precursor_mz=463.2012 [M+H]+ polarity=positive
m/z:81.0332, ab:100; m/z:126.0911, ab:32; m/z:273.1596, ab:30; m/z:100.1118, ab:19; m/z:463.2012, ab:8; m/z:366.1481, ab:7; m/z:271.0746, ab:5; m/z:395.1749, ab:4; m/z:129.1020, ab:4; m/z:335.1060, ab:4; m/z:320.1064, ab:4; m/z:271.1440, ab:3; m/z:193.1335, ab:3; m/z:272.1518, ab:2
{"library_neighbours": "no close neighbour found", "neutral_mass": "462.1937", "candidate_formulas": "C20H24F2N8O3 (0.0 ppm), C22H30N4O5S (+0.5 ppm), C15H30N10O3S2 (-1.0 ppm), C18H30N4O10 (-4.9 ppm); 111 CHNOPSFCl formulas within 5 ppm", "formula": "C22H30N4O5S", "precursor_ion": "C22H31N4O5S+", "rdbe": "10", "smiles": "C1CCC(C(=O)NCc2ccco2)CN1S(=O)(=O)c1c[nH]c(C(=O)N2CCCCCC2)c1", "name": "1-{[5-(AZEPANE-1-CARBONYL)-1H-PYRROL-3-YL]SULFONYL}-N-[(FURAN-2-YL)METHYL]PIPERIDINE-3-CARBOXAMIDE", "instrument": "Orbitrap ID-X", "collision_energy": "NCE 20"}
